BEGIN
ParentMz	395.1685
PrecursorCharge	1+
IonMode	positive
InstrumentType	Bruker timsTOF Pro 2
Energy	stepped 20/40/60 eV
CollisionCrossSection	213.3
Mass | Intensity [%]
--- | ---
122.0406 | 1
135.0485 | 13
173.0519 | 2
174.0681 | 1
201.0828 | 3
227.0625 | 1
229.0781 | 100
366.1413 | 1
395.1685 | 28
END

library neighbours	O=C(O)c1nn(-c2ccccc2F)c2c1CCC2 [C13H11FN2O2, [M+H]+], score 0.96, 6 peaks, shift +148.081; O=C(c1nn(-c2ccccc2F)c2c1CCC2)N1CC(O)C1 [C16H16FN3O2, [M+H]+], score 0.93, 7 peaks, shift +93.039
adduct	[M+H]+
neutral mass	394.1605
formula	C22H20F2N4O
smiles	c1(C(=O)Nc2ccc3c(c2F)CCNC3)nn(-c2ccccc2F)c2c1CCC2
